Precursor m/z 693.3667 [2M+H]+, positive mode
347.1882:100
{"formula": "C21H22N4O", "fragments": "347.1882 C21H23N4O+", "instrument": "Bruker timsTOF Pro 2", "collision_energy": "20 eV", "ccs": "260.3"}
